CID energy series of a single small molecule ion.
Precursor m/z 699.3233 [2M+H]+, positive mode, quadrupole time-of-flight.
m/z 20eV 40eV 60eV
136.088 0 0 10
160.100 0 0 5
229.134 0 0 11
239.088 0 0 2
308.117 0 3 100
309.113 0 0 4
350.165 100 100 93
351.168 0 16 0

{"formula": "C16H23N5O2S", "smiles": "CC(C)n1cnnc1C1CCCN(c2ccc(S(C)(=O)=O)cn2)C1", "name": "5-methanesulfonyl-2-{3-[4-(propan-2-yl)-4H-1,2,4-triazol-3-yl]piperidin-1-yl}pyridine"}
